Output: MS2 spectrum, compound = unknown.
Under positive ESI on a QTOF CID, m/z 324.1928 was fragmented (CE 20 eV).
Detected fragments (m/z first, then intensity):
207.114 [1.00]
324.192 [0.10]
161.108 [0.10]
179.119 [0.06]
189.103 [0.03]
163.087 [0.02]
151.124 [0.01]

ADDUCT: [M+H]+
FORMULA: C16H25N3O4
NAME: rac-1-ethyl-N-[(3R,4R)-4-methoxyoxolan-3-yl]-3-(oxan-4-yl)-1H-pyrazole-4-carboxamide
SMILES: CCn1cc(C(=O)NC2COCC2OC)c(C2CCOCC2)n1
